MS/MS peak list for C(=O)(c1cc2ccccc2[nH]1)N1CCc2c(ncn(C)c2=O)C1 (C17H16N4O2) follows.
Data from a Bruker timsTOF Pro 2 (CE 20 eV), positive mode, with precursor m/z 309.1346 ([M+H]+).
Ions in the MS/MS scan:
192.0777|100(C9H10N3O2+) 309.1354|14(C17H17N4O2+) 144.0452|9(C9H6NO+) 149.0713|9(C8H9N2O+)
Collision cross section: 176.3
